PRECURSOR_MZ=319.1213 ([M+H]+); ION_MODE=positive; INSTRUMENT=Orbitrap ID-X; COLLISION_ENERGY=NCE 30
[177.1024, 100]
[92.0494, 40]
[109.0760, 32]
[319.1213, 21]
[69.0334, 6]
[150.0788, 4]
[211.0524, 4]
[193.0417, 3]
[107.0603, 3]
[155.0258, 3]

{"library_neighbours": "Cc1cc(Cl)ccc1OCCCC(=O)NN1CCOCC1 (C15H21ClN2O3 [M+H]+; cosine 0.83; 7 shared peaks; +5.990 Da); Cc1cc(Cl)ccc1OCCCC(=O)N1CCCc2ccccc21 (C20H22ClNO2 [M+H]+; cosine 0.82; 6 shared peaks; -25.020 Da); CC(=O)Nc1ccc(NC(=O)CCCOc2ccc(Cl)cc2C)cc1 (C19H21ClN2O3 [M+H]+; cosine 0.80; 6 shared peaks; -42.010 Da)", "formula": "C17H19ClN2O2", "precursor_ion": "C17H20ClN2O2+", "smiles": "Cc1cc(Cl)ccc1OCCCC(=O)NCc1cccnc1"}
